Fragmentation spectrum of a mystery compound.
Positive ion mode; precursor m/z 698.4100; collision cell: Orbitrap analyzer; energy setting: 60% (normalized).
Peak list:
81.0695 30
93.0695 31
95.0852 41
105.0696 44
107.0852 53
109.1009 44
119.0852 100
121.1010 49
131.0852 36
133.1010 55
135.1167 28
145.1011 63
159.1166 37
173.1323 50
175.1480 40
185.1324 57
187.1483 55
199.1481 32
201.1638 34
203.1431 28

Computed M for [M+NH4]+: 698.4100 - 18.0338 = 680.3762
Only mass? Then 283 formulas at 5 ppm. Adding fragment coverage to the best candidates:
C42H58Cl2O3 -0.2 ppm, 100%
C33H48N10O6 +0.5 ppm, 100%
C36H56O12 -1.5 ppm, 100%
Fragment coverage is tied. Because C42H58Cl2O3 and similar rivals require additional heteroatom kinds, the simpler C36H56O12 is chosen (-1.5 ppm; RDBE 9).
Main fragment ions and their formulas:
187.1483 C14H19+, loss of C22H41NO12
185.1324 C14H17+, loss of C22H43NO12
173.1323 C13H17+, loss of C23H43NO12
145.1011 C11H13+, loss of C25H47NO12
133.1010 C10H13+, loss of C26H47NO12
119.0852 C9H11+, loss of C27H49NO12
107.0852 C8H11+, loss of C28H49NO12
Taken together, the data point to Bartogenic acid 28-O-b-D-glucopyranosyl (C36H56O12; CC1(C)CCC2(C(=O)OC3OC(CO)C(O)C(O)C3O)CCC3(C)C(=CCC4C5(C)CC(O)C(O)C(C)(C(=O)O)C5CCC43C)C2C1O).
Class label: Lipids and lipid-like molecules > Prenol lipids > Triterpenoids
